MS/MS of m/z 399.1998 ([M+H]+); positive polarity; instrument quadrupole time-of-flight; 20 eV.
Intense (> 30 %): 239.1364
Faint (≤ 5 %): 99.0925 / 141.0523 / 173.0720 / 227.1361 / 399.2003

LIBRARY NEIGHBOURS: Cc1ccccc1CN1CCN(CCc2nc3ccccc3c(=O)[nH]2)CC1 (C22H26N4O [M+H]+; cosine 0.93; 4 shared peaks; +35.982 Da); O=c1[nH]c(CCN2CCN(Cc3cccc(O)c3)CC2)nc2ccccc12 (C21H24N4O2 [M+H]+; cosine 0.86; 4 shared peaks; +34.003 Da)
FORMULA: C22H24F2N4O
FRAGMENTS: 239.1364 C13H17F2N2+, 227.1361 C12H17F2N2+
SMILES: CC(c1ccc(F)cc1F)N1CCN(CCc2nc3ccccc3c(=O)[nH]2)CC1
NAME: 2-(2-{4-[1-(2,4-difluorophenyl)ethyl]piperazin-1-yl}ethyl)-3,4-dihydroquinazolin-4-one
